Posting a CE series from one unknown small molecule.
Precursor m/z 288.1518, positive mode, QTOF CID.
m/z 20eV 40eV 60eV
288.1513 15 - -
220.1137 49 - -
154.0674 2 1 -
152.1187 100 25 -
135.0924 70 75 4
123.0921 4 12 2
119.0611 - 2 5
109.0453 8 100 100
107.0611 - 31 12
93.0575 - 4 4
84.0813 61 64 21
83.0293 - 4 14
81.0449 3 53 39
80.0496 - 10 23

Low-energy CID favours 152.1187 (C8H14N3+), whereas high-energy CID favours 109.0453 (C7H6F+).
Question: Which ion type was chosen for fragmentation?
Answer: [M+H]+
Question: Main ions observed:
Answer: 220.1137 C13H15FNO+, 152.1187 C8H14N3+, 123.0921 C7H11N2+, 109.0453 C7H6F+, 84.0813 C5H10N+, 81.0449 C4H5N2+, 80.0496 C5H6N+
Question: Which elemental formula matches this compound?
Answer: C16H18FN3O
Question: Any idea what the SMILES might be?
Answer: O=C(Cc1ccccc1F)N1CCCCC1c1cn[nH]c1
